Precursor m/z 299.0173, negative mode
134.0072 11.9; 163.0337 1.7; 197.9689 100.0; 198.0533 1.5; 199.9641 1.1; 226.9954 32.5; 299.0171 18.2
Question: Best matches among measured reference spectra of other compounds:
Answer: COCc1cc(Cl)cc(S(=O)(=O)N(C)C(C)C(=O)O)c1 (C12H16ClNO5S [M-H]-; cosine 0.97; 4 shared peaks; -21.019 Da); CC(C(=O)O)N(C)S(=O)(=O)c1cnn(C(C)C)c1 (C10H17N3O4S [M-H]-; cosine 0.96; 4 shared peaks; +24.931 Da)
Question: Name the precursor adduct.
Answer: [M-H]-
Question: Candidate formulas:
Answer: C11H12N2O4S2 (+2.4 ppm), C13H14Cl2N2S (-3.0 ppm), C14H9ClN4S (+3.1 ppm), C13H13ClO4S (+7.6 ppm), C12H8F3N2O2P (-9.9 ppm); 73 CHNOPSFCl formulas within 10 ppm
Question: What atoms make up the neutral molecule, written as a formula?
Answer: C11H12N2O4S2
Question: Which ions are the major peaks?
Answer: 226.9954 C8H7N2O2S2-; 197.9689 C7H4NO2S2-; 134.0072 C7H4NS-
Question: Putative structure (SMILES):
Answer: CC(C(=O)O)N(C)S(=O)(=O)c1ccc2ncsc2c1
Question: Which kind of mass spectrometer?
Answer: Bruker timsTOF Pro 2
Question: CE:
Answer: 20 eV
Question: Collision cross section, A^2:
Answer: 163.7
